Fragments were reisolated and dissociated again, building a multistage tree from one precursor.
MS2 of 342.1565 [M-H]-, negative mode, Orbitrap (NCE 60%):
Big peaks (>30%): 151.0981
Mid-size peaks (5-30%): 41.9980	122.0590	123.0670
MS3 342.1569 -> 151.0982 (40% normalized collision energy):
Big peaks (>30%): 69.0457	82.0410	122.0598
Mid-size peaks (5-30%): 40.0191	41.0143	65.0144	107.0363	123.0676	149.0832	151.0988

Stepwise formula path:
C17H20N5O3- -(C10H9NO3)-> C7H11N4-
1. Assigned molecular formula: C17H21N5O3
2. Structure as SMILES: CCNc1cc(NCCNC(=O)c2ccc3c(c2)OCO3)nc(C)n1
